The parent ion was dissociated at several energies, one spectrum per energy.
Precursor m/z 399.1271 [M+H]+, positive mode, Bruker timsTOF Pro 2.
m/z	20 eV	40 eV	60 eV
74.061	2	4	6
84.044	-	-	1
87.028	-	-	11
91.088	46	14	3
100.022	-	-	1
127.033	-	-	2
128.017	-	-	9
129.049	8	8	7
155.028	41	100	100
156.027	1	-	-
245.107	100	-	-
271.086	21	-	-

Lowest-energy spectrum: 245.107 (C9H17N4O2S+) on top. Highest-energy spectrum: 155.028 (C6H7N2OS+) on top.
1. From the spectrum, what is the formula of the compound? C15H22N6O3S2
2. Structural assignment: Cc1nc(NC(=O)NCC(O)CNC(=O)Nc2nc(C)c(C)s2)sc1C
